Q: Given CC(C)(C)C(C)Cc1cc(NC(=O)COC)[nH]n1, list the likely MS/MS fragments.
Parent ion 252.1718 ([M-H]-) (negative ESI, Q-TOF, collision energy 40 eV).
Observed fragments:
mz,intensity,formula
95.0484,119,
124.0389,23,
167.0701,32,C7H9N3O2-
180.1502,999,C10H18N3-
206.1295,65,C11H16N3O-
252.1734,25,C13H22N3O2-
CCS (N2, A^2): 181.6
